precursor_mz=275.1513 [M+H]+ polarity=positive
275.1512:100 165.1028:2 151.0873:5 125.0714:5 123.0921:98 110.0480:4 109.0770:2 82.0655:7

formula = C14H18N4O2
fragments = 151.0873 C8H11N2O+, 125.0714 C6H9N2O+, 123.0921 C7H11N2+, 110.0480 C5H6N2O+, 82.0655 C5H8N+
smiles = c1cnc(OC)c(NC(=O)Cc2c(C)nn(C)c2C)c1
instrument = Bruker timsTOF Pro 2
collision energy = stepped 20/40/60 eV
ccs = 172.2
